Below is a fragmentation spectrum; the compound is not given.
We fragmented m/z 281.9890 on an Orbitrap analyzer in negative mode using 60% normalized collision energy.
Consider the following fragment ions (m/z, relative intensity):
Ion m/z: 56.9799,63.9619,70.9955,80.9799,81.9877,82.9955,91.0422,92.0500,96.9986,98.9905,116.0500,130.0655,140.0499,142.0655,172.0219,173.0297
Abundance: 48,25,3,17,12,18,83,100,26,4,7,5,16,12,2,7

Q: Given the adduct [M-H]-, what is the neutral mass? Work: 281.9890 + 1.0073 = 282.9963 Da.
The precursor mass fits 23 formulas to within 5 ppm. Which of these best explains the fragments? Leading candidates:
C8H7F2NO6S +0.2 ppm, 89%
C6H10ClN5O2S2 -0.6 ppm, 87%
C11H9NO4S2 -3.6 ppm, 100%
C8H11Cl2N3O2S +4.9 ppm, 89%
With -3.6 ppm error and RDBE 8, C11H9NO4S2 fits the fragments better than the alternatives.
Identify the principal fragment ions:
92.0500 C6H6N-, loss of C5H2O4S2
91.0422 C6H5N-, loss of C5H3O4S2
82.9955 C4H3S-, loss of C7H5NO4S
80.9799 C4HS-, loss of C7H7NO4S
63.9619 O2S-, loss of C11H8NO2S
Here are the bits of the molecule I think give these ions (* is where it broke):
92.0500 *Nc1ccccc1
91.0422 *Nc1ccccc1
82.9955 *c1csc(*)c1
80.9799 *c1csc(*)c1
Formula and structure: C11H9NO4S2; O=C(O)c1cc(S(=O)(=O)Nc2ccccc2)cs1
